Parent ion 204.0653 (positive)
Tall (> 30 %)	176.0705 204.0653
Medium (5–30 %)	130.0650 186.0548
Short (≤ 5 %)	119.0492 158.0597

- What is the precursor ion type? [M+H]+
- Provide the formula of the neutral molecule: C11H9NO3
- Give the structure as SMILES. Cc1ccc(-c2ocnc2C(=O)O)cc1
- MS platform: Orbitrap ID-X
- Which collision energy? NCE 20
